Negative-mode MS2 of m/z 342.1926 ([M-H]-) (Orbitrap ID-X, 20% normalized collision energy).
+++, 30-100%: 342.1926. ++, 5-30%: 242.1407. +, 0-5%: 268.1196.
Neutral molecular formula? C18H25N5O2
What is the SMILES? CC(C)(C)OC(=O)N1CCCN(c2cc(-c3ccncc3)[nH]n2)CC1
